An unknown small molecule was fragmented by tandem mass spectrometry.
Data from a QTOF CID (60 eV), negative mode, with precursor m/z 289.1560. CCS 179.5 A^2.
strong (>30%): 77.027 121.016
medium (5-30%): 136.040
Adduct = [M-H]-
Formula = C16H22N2O3
Smiles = COC(=O)c1cncc(C(=O)NCC2C(C)(C)C2(C)C)c1
